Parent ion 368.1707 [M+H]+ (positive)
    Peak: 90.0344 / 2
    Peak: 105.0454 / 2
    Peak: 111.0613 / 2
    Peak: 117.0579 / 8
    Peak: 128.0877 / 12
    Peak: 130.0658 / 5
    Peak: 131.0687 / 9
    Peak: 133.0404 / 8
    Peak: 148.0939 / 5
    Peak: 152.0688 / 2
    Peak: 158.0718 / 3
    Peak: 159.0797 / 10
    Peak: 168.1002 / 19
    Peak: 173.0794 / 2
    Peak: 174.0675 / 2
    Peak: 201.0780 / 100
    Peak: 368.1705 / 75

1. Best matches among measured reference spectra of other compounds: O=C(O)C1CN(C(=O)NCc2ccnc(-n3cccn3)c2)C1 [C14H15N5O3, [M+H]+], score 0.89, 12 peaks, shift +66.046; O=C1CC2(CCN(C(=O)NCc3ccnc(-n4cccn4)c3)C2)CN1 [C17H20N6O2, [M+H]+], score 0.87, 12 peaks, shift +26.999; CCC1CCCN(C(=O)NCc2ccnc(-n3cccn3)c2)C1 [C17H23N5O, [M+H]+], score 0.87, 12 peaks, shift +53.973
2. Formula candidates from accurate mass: C13H22N9O2P (0.0 ppm), C17H20F3N5O (+3.9 ppm), C16H30FNO3S2 (-4.6 ppm); 57 CHNOPSFCl formulas within 10 ppm
3. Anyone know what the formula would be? C17H20F3N5O
4. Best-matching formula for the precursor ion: C17H21F3N5O+
5. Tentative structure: CC1(C)C(C(F)(F)F)CCN1C(=O)NCc1ccnc(-n2cccn2)c1
6. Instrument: Bruker timsTOF Pro 2
7. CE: stepped 20/40/60 eV
